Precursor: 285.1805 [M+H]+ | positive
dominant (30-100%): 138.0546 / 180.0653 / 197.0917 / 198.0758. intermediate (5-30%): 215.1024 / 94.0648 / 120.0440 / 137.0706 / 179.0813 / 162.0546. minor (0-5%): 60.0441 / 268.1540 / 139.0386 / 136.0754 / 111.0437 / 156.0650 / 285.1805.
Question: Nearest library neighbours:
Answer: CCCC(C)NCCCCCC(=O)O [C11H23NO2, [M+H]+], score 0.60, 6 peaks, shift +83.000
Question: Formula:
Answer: C14H24N2O4
Question: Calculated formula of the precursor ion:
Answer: C14H25N2O4+
Question: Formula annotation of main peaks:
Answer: 215.1024 C9H15N2O4+; 198.0758 C9H12NO4+; 197.0917 C9H13N2O3+; 180.0653 C9H10NO3+; 138.0546 C7H8NO2+
Question: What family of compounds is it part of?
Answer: Carboxylic acids and derivatives / Amino acids, peptides, and analogues
Question: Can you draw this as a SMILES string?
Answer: CCC(CC)OC1C=C(C(=O)O)CC(N)C1NC(C)=O
Question: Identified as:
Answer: Oseltamivir acid
Question: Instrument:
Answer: Orbitrap ID-X
Question: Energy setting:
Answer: NCE 20%
